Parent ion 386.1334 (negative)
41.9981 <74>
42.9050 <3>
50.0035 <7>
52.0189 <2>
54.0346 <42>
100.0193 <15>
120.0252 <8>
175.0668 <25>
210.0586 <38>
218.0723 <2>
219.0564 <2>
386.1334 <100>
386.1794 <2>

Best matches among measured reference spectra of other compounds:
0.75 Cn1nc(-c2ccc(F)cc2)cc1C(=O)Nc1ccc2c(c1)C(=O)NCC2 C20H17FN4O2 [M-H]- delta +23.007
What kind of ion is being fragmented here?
[M-H]-
Composition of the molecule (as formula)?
C20H22FN3O2S
Elemental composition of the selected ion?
C20H21FN3O2S-
Which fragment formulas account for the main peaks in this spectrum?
210.0586 C10H12NO2S-; 54.0346 C3H4N-; 41.9981 CNO-
Going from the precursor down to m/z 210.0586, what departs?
C10H9FN2
Candidate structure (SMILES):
Cn1nc(-c2ccc(F)cc2)cc1C(=O)NCCC(CCO)c1cccs1
Instrument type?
Orbitrap ID-X, MSn scans merged into one pseudo-MS2
Which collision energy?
stepped or merged NCE 20/30/40/60
